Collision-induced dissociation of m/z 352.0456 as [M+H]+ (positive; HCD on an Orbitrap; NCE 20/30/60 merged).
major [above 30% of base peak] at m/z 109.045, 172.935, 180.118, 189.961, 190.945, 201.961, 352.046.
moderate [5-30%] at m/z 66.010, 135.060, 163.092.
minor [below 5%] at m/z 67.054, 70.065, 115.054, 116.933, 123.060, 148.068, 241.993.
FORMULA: C15H15BrFN3O
SMILES: C1CCN(C(=O)c2[nH]ncc2Br)C1Cc1cccc(F)c1
